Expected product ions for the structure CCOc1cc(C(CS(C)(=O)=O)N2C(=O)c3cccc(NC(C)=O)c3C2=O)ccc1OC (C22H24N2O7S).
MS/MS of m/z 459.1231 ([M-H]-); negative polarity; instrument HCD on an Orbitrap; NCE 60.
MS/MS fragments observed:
Product m/z,Relative,assignment
41.9980,0.02,CNO-
63.9617,0.99,
78.9851,0.95,
93.0007,0.16,
147.0440,0.03,
159.0552,0.06,
160.0267,0.03,
160.0393,0.17,
161.0343,1.00,
183.0548,0.04,
185.0341,0.02,
187.0134,0.28,
202.0496,0.02,
203.0446,0.29,
291.0757,0.04,
